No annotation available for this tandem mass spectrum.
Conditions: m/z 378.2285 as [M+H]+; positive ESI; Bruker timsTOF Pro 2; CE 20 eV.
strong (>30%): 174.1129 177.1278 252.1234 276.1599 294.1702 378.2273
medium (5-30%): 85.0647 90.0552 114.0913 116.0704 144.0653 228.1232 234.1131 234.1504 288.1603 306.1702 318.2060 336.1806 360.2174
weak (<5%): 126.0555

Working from [M+H]+: M = 378.2285 - 1.0073 = 377.2212 Da.
The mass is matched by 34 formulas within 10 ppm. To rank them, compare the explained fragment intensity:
C21H31NO5 +2.7 ppm, 100%
C14H31N7O3S +0.8 ppm, 96%
C19H33F2NO2S +3.2 ppm, 91%
C14H28FN7O4 +6.7 ppm, 89%
C15H32N5O4P +5.4 ppm, 88%
Note: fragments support C21H31NO5 best. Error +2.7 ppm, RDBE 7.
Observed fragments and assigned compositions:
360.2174 C21H30NO4+, loss of water (H2O)
294.1702 C16H24NO4+, loss of C5H8O
276.1599 C16H22NO3+, loss of C5H10O2
252.1234 C13H18NO4+, loss of C8H14O
234.1131 C13H16NO3+, loss of C8H16O2
177.1278 C12H17O+, loss of C9H15NO4
174.1129 C8H16NO3+, loss of C13H16O2
114.0913 C6H12NO+, loss of C15H20O4
85.0647 C5H9O+, loss of C16H23NO4
Parts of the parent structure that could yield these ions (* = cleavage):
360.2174 *C(=O)CCN(C(=O)C(C)Oc1cc(C)ccc1C(C)C)C1CCOCC1
294.1702 *N(CCC(=O)O)C(=O)C(C)Oc1cc(C)ccc1C(C)C
252.1234 *c1ccc(C)cc1OC(C)C(=O)N(*)CCC(=O)O
177.1278 *C(C)Oc1cc(C)ccc1C(C)C
Formula C21H31NO5 - structure Cc1ccc(C(C)C)c(OC(C)C(=O)N(CCC(=O)O)C2CCOCC2)c1.
